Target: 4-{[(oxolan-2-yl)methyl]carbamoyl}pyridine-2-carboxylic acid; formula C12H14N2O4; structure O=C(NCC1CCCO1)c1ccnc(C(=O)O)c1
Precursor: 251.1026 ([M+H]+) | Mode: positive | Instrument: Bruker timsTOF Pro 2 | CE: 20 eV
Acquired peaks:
82.066=10,
83.050=4,
85.065=3,
106.029=31,
108.045=10,
120.045=3,
121.042=3,
123.056=15,
135.056=4,
150.019=2,
161.071=10,
162.092=14,
163.051=12,
176.070=2,
187.087=4,
205.098=100,
207.113=15,
223.108=10,
233.093=53,
251.103=44
CCS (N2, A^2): 162.9
